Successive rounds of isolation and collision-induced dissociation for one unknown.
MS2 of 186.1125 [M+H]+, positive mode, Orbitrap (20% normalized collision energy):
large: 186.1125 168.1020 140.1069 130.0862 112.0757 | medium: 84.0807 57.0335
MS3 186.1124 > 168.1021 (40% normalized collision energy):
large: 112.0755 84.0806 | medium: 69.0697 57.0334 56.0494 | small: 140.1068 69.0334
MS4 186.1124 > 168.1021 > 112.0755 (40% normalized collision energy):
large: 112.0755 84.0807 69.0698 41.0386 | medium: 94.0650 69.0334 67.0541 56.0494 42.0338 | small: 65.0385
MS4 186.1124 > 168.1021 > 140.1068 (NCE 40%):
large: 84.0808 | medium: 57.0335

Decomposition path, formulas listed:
C9H16NO3+ -(H2O)-> C9H14NO2+ -(C3H4O)-> C6H10NO+
C9H16NO3+ -(H2O)-> C9H14NO2+ -(CO)-> C8H14NO+
Formula	C9H15NO3
Smiles	C(=O)(CC)N1CCCC(C(=O)O)C1
